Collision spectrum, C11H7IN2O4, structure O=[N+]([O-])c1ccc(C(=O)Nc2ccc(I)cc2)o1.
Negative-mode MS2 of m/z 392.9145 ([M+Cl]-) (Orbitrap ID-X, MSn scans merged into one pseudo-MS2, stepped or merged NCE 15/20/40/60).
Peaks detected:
45.9931 25
65.0029 22
112.0037 28
126.9047 4
356.9360 100
